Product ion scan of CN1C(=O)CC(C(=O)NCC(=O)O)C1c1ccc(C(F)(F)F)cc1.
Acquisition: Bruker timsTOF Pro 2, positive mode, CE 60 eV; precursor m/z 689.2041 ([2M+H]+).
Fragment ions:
above 30% of base peak: 188.0685 [C9H9F3N+]
5-30%: 244.0943 [C12H13F3NO+],270.0742 [C13H11F3NO2+],288.0847 [C13H13F3NO3+]
below 5%: 224.0881 [C12H12F2NO+],232.0580,268.0578 [C13H9F3NO2+]
Collision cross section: 257.1
